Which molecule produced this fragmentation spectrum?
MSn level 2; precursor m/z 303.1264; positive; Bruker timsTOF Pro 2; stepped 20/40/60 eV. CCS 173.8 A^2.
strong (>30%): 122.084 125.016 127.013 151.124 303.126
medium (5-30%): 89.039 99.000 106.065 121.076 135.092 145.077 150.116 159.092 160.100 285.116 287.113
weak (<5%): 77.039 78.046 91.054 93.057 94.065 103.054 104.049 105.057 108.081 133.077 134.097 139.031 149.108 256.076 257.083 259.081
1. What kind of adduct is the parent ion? [M+H]+
2. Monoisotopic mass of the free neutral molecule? 302.1186
3. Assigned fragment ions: 285.116 C17H18ClN2+; 160.100 C10H12N2+; 151.124 C9H15N2+; 135.092 C8H11N2+; 125.016 C7H6Cl+; 122.084 C7H10N2+; 121.076 C7H9N2+; 89.039 C7H5+
4. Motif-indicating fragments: 125.016 = chlorobenzyl
5. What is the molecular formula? C17H19ClN2O
6. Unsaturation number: 9
7. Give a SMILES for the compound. CCNc1cc(C)ccc1NC(=O)Cc1ccc(Cl)cc1
